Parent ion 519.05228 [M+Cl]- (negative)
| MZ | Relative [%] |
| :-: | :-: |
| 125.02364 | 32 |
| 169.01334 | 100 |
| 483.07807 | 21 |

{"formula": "C20H20O14", "class": "Benzene and substituted derivatives", "smiles": "O=C(OCC1OC(O)C(O)(COC(=O)c2cc(O)c(O)c(O)c2)C1O)c1cc(O)c(O)c(O)c1", "name": "Hamamelitannin", "instrument": "Orbitrap ID-X", "collision_energy": "merged NCE 15/20/60"}
